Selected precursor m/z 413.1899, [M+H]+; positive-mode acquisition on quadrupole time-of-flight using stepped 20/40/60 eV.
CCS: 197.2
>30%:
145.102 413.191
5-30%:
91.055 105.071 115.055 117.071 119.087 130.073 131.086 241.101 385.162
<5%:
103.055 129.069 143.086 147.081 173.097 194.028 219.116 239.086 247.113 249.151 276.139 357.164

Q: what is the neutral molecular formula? C23H28N2O3S
Proper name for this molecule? N,N-dimethyl-2-[1-(3-methylphenyl)cyclobutanecarbonyl]-1,2,3,4-tetrahydroisoquinoline-5-sulfonamide
Annotated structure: Cc1cccc(C2(C(=O)N3CCc4c(cccc4S(=O)(=O)N(C)C)C3)CCC2)c1
